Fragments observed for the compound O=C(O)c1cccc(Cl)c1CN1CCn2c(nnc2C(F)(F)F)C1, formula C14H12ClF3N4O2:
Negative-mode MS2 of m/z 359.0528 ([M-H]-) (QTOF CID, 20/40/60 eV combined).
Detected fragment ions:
125.0158 | 979
149.0204 | 610
150.0278 | 254
162.0279 | 325
189.0390 | 560
289.0474 | 140
315.0623 | 999
359.0526 | 655
CCS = 185.2
